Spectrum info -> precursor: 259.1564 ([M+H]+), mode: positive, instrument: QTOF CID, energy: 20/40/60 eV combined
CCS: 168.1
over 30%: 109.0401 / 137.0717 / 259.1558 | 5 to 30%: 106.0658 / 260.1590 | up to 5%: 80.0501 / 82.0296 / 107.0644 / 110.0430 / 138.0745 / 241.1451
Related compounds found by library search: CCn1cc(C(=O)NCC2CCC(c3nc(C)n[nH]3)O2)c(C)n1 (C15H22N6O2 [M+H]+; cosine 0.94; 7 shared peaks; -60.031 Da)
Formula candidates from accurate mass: C12H23N2O2P (-2.3 ppm), C6H20ClFN8 (+3.0 ppm), C14H18N4O (+4.1 ppm), C8H20F2N4O3 (-4.7 ppm), C11H22N4OS (-8.9 ppm); 10 CHNOPSFCl formulas within 10 ppm
Which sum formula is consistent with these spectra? C14H18N4O
Note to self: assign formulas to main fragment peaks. 137.0717 C7H9N2O+; 109.0401 C5H5N2O+; 106.0658 C7H8N+
List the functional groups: amide, pyridine, pyrazole
Q: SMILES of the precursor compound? n1(CC)ncc(C(=O)NC(C)c2cccnc2)c1C
Title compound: 1-ethyl-5-methyl-N-[(1R)-1-(pyridin-3-yl)ethyl]-1H-pyrazole-4-carboxamide
